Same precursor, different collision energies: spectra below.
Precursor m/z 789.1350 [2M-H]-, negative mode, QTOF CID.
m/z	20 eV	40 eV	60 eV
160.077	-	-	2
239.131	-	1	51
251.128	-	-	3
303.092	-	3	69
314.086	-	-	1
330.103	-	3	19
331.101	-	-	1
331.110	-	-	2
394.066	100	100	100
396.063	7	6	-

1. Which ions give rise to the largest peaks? 303.092 C14H15N4O2S-
2. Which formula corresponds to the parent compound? C15H17N5O4S2
3. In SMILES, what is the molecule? C(C)(C)c1nnc2ccc(NS(=O)(=O)c3ccc(S(N)(=O)=O)cc3)cn12
